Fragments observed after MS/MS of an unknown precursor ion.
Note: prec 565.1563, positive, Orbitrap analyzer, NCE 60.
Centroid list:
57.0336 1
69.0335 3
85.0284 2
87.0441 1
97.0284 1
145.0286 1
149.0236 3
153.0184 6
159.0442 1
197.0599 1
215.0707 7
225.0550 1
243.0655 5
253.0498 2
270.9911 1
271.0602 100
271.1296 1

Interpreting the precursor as [M+H]+ gives M = 565.1563 - 1.0073, i.e. 564.1490 Da.
384 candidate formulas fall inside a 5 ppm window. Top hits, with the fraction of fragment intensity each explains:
C25H26F2N4O7S 0.0 ppm, 100%
C27H24N4O10 -0.4 ppm, 100%
C27H32O9S2 +0.4 ppm, 100%
C23H20F4N8O5 -0.5 ppm, 100%
C26H28O14 +2.0 ppm, 99%
Tied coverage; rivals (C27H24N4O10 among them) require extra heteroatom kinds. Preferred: C26H28O14, +2.0 ppm, RDBE 13.
Peak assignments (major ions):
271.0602 C15H11O5+, loss of C11H18O9
243.0655 C14H11O4+, loss of C12H18O10
153.0184 C7H5O4+, loss of C19H24O10; flavonoid A-ring RDA ion (1,3A+)
149.0236 C8H5O3+, loss of C18H24O11
Fragment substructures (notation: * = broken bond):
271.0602 *Oc1cc(O)c2c(=O)c(-c3ccc(O)cc3)coc2c1
Spectrum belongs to Ambocin (C26H28O14); structure given as C1(O)C(Oc2cc(O)c3c(=O)c(-c4ccc(O)cc4)coc3c2)OC(COC2OCC(O)(CO)C2O)C(O)C1O.
